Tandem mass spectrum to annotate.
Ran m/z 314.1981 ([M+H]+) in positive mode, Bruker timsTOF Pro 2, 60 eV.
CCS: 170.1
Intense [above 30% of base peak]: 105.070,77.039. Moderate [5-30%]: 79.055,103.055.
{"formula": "C17H23N5O", "smiles": "Cc1ccccc1CN1CCCN(C(=O)Cn2ccnn2)CC1", "name": "1-{4-[(2-methylphenyl)methyl]-1,4-diazepan-1-yl}-2-(1H-1,2,3-triazol-1-yl)ethan-1-one"}
